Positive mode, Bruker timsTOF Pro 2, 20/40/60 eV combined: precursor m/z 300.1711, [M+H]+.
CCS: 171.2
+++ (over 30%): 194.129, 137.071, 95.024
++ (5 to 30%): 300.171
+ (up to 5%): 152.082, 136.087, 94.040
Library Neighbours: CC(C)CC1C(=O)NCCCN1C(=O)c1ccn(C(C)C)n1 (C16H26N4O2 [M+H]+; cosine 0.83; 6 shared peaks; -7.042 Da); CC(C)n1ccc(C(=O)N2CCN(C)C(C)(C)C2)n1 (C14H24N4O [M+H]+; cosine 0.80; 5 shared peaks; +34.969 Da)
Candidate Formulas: C17H21N3O2 (+1.5 ppm), C12H24F3N3S (-1.6 ppm), C14H25ClF3N (+3.5 ppm), C11H26ClN3O4 (+8.8 ppm); 23 CHNOPSFCl formulas within 10 ppm
Formula: C17H21N3O2
Fragments: 194.129 C10H16N3O+, 137.071 C7H9N2O+, 95.024 C4H3N2O+
Smiles: CC1CN(C(=O)c2ccn(C(C)C)n2)Cc2ccccc2O1
